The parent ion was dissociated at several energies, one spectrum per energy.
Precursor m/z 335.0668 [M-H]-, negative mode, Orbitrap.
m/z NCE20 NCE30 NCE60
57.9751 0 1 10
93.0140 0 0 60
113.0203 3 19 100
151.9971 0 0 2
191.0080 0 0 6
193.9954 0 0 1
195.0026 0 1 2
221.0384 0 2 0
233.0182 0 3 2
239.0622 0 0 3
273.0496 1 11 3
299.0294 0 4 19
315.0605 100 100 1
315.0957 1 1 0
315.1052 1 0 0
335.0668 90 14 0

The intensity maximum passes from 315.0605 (C16H12FN2O2S-) at low energy to 113.0203 (C6H3F2-) at high energy.
{"fragments": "315.0605 C16H12FN2O2S-, 299.0294 C15H8FN2O2S-, 273.0496 C14H10FN2OS-, 113.0203 C6H3F2-, 93.0140 C6H2F-", "formula": "C16H14F2N2O2S", "smiles": "CC1(C)CC(=O)c2sc(NC(=O)c3c(F)cccc3F)nc2C1"}
